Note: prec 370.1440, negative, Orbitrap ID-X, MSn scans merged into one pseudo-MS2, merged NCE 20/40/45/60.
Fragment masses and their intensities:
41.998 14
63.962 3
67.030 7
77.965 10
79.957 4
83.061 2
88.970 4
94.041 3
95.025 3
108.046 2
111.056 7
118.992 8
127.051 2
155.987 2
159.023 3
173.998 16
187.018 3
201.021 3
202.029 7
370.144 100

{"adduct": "[M-H]-", "formula": "C16H25N3O5S", "fragments": "173.998 C4H4N3O3S-, 77.965 NO2S-, 41.998 CNO-", "smiles": "CC(C)C1CC(CC(=O)NS(=O)(=O)c2cnn3c2OCCC3)CCO1"}
